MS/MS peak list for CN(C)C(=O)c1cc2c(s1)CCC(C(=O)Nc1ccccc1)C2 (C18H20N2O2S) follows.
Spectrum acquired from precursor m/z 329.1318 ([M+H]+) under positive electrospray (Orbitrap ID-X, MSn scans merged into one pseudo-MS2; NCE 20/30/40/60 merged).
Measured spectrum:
strong (>30%): 72.0443 [C3H6NO+] 163.0212 [C9H7OS+] 208.0790 [C11H14NOS+] 329.1320 [C18H21N2O2S+]
medium (5-30%): 91.0541 135.0262 [C8H7S+] 137.0418 [C8H9S+] 180.0841 [C10H14NS+] 191.0160 [C10H7O2S+] 236.0741 [C12H14NO2S+] 284.0742 [C16H14NO2S+]
weak (<5%): 44.0495 [C2H6N+] 97.0105 [C5H5S+] 240.0842 [C15H14NS+]
